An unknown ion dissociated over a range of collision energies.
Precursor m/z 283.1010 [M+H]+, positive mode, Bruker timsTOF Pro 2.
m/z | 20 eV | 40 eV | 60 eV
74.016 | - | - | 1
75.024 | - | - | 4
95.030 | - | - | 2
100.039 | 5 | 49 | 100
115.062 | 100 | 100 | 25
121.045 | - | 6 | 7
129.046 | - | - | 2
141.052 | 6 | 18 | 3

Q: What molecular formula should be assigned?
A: C12H12F2N4O2
Q: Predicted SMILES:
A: COc1nc(NC(=O)C(C)c2c(F)cccc2F)n[nH]1
